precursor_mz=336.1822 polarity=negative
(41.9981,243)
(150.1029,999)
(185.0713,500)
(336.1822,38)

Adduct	[M-H]-
Formula	C19H23N5O
Fragments	185.0713 C11H9N2O-, 41.9981 CNO-
Groups	urea; benzene ring; indole; piperidine; imidazole
Smiles	O=C(NCCc1c[nH]c2ccccc12)N1CCCCC1c1ncc[nH]1
Instrument	Orbitrap ID-X
Collision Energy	NCE 20%
